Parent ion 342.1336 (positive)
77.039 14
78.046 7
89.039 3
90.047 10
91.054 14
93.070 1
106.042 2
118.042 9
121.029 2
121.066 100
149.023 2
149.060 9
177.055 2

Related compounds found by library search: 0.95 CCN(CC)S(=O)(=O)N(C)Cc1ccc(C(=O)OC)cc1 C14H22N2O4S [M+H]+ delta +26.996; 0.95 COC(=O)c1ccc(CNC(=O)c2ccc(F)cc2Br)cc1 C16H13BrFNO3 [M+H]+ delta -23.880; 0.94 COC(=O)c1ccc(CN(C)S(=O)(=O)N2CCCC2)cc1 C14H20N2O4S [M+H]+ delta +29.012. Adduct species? [M+H]+. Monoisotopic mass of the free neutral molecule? 341.1263. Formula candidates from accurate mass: C19H19NO5 (0.0 ppm), C20H20FNOS (+4.0 ppm), C13H24ClNO7 (+6.4 ppm); 61 CHNOPSFCl formulas within 10 ppm. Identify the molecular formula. C19H19NO5. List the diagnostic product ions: 91.054 = benzyl/tropylium, 77.039 = phenyl. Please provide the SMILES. COC(=O)c1ccc(CNC(=O)c2ccc3c(c2)OCCCO3)cc1. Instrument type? Bruker timsTOF Pro 2. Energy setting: 60 eV. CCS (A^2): 189.5.
